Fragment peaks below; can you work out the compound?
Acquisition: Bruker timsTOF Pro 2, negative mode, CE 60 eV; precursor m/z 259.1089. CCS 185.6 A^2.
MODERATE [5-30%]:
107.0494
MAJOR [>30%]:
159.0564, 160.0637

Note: [M-H]- assumed; M = 259.1089 + 1.0073 = 260.1162 Da.
Taking C14H16N2O3 from the 18 candidates at 10 ppm (+0.3 ppm error, RDBE 8).
Product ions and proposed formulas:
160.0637 C9H8N2O-, loss of C5H7O2
159.0564 C9H7N2O-, loss of C5H8O2
Interpreted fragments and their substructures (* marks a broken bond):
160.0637 *N(*)c1nc2cc(C)cc(C)c2o1
159.0564 *N(*)c1nc2cc(C)cc(C)c2o1
Our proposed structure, Cc1cc(C)c2oc(N3CCC(C(=O)O)C3)nc2c1, matches the formula C14H16N2O3.
